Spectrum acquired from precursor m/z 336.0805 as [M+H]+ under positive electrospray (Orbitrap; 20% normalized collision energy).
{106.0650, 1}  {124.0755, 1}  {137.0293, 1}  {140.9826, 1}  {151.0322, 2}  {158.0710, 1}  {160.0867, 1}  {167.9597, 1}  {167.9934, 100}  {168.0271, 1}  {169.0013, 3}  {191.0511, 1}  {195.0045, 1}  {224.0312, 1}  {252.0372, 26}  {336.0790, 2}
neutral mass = 335.0735
formula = C11H13N9S2
fragments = 252.0372 C9H10N5S2+, 167.9934 C7H6NS2+
rdbe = 10
smiles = c1ccc(CSc2nnnn2C)nc1CSc1nnnn1C
